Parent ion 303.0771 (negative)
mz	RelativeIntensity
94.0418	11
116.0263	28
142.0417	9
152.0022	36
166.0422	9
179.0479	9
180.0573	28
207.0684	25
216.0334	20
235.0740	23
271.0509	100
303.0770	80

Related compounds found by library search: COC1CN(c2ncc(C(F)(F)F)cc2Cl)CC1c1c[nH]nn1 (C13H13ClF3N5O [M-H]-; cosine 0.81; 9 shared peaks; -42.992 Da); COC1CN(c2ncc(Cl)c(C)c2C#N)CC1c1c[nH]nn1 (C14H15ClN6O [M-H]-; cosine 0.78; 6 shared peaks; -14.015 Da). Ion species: [M-H]-. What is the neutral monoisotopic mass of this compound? 304.0839. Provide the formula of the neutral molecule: C13H13ClN6O. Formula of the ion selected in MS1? C13H12ClN6O-. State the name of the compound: 5-chloro-6-[(3S,4S)-3-methoxy-4-(1H-1,2,3-triazol-4-yl)pyrrolidin-1-yl]pyridine-3-carbonitrile. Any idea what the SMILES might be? COC1CN(c2ncc(C#N)cc2Cl)CC1c1c[nH]nn1. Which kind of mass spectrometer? Bruker timsTOF Pro 2. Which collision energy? 20/40/60 eV combined. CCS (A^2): 174.1.
